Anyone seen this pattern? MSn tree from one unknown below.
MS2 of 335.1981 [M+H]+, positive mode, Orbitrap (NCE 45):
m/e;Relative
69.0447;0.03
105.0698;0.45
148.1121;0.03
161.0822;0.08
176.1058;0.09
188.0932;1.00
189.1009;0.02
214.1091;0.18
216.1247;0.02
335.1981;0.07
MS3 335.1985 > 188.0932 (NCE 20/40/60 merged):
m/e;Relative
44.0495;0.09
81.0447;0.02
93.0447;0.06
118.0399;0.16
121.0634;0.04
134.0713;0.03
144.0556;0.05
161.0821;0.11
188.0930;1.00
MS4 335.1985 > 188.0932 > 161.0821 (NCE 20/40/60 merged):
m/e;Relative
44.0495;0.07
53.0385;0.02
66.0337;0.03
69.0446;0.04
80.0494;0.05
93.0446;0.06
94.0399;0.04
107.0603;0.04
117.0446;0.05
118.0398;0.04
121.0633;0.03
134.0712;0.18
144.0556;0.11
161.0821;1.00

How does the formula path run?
C19H23N6+ -(C10H13N)-> C9H10N5+ -(CHN)-> C8H9N4+
{"formula": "C19H22N6", "smiles": "c1ccc(CCN2CCN(c3cc(-n4ccnc4)ncn3)CC2)cc1"}
